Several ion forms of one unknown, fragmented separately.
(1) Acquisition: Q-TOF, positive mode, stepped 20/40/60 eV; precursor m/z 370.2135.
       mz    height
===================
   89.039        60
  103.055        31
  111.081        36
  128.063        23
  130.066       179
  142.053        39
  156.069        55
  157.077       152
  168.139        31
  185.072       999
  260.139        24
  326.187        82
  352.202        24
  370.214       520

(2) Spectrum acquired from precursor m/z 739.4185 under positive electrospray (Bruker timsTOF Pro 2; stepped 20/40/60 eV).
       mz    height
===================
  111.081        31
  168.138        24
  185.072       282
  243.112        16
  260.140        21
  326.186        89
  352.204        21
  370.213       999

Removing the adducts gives 369.2062 from 370.2135 as [M+H]+, 369.2056 from 739.4185 as [2M+H]+.
Q: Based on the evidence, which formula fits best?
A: C21H27N3O3
Q: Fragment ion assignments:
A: from the [M+H]+ precursor, 326.187 C19H24N3O2+; 185.072 C11H9N2O+; 157.077 C10H9N2+; 130.066 C9H8N+; 89.039 C7H5+
Q: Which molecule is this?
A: 2,8-dimethyl-4-[3-methyl-4-(1H-pyrazol-1-yl)benzoyl]-1,9-dioxa-4-azaspiro[5.5]undecane
Q: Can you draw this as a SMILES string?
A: Cc1cc(C(=O)N2CC(C)OC3(CCOC(C)C3)C2)ccc1-n1cccn1
